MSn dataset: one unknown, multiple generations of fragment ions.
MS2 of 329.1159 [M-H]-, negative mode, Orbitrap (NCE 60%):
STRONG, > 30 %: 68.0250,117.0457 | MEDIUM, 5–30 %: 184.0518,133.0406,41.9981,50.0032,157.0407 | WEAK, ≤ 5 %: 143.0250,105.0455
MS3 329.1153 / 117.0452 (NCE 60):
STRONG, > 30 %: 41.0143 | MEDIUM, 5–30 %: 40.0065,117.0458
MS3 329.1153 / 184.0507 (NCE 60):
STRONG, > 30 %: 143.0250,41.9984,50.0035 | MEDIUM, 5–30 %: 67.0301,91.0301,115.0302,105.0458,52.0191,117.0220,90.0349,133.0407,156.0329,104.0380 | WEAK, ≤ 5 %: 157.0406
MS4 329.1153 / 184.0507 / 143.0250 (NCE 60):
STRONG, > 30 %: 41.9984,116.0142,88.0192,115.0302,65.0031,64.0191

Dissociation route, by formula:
C18H13N6O-, minus C8H7N3 gives C10H6N3O-, minus C2H3N gives C8H3N2O-
Which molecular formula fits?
C18H14N6O
Propose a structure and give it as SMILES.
O=C(Nc1ccc(-n2ccnc2)cc1)c1ccc(-n2cnnc2)cc1
